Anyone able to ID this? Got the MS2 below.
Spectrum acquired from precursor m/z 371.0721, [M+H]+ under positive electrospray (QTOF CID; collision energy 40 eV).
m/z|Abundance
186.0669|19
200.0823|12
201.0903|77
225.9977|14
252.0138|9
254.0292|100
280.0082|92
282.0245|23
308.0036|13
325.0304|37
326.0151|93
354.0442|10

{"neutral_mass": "370.0641", "precursor_ion": "C14H20BrN4O3+", "fragments": "326.0151 C12H13BrN3O3+, 325.0304 C12H14BrN4O2+, 282.0245 C11H13BrN3O+, 280.0082 C11H11BrN3O+, 254.0292 C10H13BrN3+", "neutral_losses": "C2H6O (ethanol) to 325.0304", "formula": "C14H19BrN4O3", "rdbe": "7", "groups": "ester; aniline nitrogen; urea; pyridine; aryl bromide", "smiles": "c1cc(Br)c(C(=O)OCC)nc1N1CCCN(C(N)=O)CC1"}
